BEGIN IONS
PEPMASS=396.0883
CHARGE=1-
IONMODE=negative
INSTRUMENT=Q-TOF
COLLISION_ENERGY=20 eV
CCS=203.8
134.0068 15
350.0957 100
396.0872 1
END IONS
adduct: [M-H]-
formula: C18H21Cl2N3O3
groups: amide, lactam, benzene ring, aryl chloride
smiles: O=C1CCCCC(C(=O)NC2CCCN(c3ccc(Cl)cc3Cl)C2=O)N1
name: N-[1-(2,4-dichlorophenyl)-2-oxopiperidin-3-yl]-7-oxoazepane-2-carboxamide
